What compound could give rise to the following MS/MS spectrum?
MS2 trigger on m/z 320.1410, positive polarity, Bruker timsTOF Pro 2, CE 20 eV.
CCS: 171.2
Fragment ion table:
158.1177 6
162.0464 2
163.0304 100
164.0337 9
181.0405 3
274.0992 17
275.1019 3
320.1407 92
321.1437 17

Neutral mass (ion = [M+H]+): 320.1410 - 1.0073 = 319.1337 Da.
44 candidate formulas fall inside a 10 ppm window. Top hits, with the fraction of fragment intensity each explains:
C17H22NO3P 0.0 ppm, 87%
C18H22ClNO2 -0.6 ppm, 80%
C16H18FN3O3 +1.6 ppm, 87%
C19H17N3O2 +5.2 ppm, 82%
No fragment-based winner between C16H18FN3O3 and C17H22NO3P; C16H18FN3O3 is assigned (+1.6 ppm, RDBE 9).
Fragment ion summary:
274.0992 C14H13FN3O2+, loss of ethanol (C2H6O)
163.0304 C8H4FN2O+, loss of C8H15NO2
158.1177 C8H16NO2+, loss of C8H3FN2O
Give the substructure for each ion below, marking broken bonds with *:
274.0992 *C(=O)C1CCCN(C(=O)c2c(F)ccc3[nH]cnc23)C1
163.0304 *C(=O)c1c(F)ccc2[nH]cnc12
158.1177 *N1CCCC(C(=O)OCC)C1
Our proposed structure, CCOC(=O)C1CCCN(C(=O)c2c(F)ccc3[nH]cnc23)C1, matches the formula C16H18FN3O3.
